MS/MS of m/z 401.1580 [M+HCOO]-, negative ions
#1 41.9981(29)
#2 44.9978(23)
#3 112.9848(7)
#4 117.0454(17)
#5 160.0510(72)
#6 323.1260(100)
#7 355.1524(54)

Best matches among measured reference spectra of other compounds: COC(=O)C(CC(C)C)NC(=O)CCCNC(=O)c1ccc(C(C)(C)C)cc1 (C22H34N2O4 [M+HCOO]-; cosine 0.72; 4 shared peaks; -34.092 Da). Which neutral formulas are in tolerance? C17H20N6O3 (+0.3 ppm), C13H24F3N4O2P (+2.5 ppm), C15H30FO4PS (+3.2 ppm), C15H25N4O4P (-4.3 ppm); 35 CHNOPSFCl formulas within 5 ppm. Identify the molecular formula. C17H20N6O3. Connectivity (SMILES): CCn1c(C2CC(OC)CN2C(=O)c2ccc3nccn3c2)n[nH]c1=O. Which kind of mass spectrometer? Orbitrap ID-X. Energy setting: NCE 15/20/60 merged.
